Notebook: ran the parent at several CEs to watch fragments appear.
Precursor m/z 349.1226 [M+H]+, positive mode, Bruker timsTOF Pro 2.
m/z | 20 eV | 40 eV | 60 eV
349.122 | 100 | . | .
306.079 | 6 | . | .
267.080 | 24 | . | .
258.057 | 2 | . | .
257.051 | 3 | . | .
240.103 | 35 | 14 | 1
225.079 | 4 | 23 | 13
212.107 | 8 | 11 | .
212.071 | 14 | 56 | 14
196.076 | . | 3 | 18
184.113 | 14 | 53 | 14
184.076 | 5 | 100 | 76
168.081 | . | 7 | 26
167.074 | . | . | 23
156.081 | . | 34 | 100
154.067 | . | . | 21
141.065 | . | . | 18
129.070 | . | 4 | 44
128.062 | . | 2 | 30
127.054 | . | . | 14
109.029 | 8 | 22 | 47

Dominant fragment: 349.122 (C17H21N2O4S+) at low energy, 156.081 (C11H10N+) at high energy.
1. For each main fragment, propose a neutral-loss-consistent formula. 267.080 C12H15N2O3S+, 240.103 C15H14NO2+, 225.079 C14H11NO2+, 212.107 C14H14NO+, 212.071 C13H10NO2+, 196.076 C13H10NO+, 184.113 C13H14N+, 184.076 C12H10NO+
2. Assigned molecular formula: C17H20N2O4S
3. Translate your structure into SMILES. Cc1ccoc1C(=O)N1CCCc2ccc(S(=O)(=O)N(C)C)cc21
